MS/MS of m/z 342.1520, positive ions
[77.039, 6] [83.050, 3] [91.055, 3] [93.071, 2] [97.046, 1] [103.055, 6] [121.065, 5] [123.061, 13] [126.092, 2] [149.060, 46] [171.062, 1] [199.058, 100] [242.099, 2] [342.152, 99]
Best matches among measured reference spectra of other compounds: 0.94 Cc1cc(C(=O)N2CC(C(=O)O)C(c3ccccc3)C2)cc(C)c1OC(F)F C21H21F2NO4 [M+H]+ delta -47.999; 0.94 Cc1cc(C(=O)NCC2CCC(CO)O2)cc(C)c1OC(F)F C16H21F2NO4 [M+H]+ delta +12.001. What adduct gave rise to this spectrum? [M+H]+. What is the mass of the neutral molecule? 341.1439. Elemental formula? C17H21F2NO4. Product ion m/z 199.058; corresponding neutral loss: C7H13NO2. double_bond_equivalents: 7. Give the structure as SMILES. Cc1cc(C(=O)N2CCOCC23CCOC3)cc(C)c1OC(F)F. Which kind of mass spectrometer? Bruker timsTOF Pro 2. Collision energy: 20/40/60 eV combined. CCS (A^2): 178.5.
